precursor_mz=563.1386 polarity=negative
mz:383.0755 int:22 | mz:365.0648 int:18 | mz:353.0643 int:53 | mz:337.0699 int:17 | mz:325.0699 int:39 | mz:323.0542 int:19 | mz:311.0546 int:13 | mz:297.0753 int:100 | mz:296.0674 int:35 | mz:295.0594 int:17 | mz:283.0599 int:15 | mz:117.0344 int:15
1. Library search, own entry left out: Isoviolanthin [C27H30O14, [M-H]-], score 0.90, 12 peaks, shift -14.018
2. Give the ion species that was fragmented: [M-H]-
3. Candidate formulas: C26H28O14 (-3.6 ppm), C26H30ClFN4O3S2 (+4.8 ppm), C18H36Cl2F2N2O9S (-4.9 ppm); 381 CHNOPSFCl formulas within 5 ppm
4. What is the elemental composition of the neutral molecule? C26H28O14
5. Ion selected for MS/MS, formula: C26H27O14-
6. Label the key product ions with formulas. 383.0755 C20H15O8-; 365.0648 C20H13O7-; 353.0643 C19H13O7-; 325.0699 C18H13O6-; 323.0542 C18H11O6-; 297.0753 C17H13O5-; 296.0674 C17H12O5-; 295.0594 C17H11O5-
7. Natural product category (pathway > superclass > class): Shikimates and Phenylpropanoids / Flavonoids / Flavones
8. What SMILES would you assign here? O=c1cc(-c2ccc(O)cc2)oc2c(C3OC(CO)C(O)C(O)C3O)c(O)c(C3OCC(O)C(O)C3O)c(O)c12
9. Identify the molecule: Corymboside
10. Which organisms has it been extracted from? Passiflora incarnata, Vicia faba, among others
11. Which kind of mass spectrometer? Orbitrap ID-X
12. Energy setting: NCE 60%
